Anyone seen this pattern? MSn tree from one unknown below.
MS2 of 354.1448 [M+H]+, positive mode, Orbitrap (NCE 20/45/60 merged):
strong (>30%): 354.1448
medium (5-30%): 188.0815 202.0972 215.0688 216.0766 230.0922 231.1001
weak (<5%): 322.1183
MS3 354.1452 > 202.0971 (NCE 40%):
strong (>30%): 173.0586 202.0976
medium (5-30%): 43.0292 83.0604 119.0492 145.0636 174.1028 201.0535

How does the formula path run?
C19H20N3O4+ -(C8H8O3)-> C11H12N3O+
1. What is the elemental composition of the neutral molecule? C19H19N3O4
2. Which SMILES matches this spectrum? COc1cccc(Oc2c(C)nc(N)nc2-c2ccc(OC)cc2O)c1
